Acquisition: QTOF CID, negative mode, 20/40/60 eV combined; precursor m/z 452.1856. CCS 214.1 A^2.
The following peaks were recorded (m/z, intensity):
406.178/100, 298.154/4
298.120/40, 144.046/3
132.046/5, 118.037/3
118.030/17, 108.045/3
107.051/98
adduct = [M+HCOO]-
formula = C23H25N3O4
smiles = Cc1ccccc1OCCCC(=O)N1CCNC(=O)C1Cc1nc2ccccc2o1
